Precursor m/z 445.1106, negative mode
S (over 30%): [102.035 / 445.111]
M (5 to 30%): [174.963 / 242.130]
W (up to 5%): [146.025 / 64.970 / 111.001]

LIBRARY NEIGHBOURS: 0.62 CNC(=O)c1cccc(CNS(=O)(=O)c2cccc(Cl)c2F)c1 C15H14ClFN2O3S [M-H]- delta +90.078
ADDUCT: [M-H]-
NEUTRAL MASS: 446.1179
FORMULA: C21H23ClN4O3S
SMILES: O=c1c2ccccc2c(CNS(=O)(=O)c2cccc(Cl)c2)nn1CCN1CCCC1
INSTRUMENT: Orbitrap ID-X
COLLISION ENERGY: NCE 20/45/60 merged
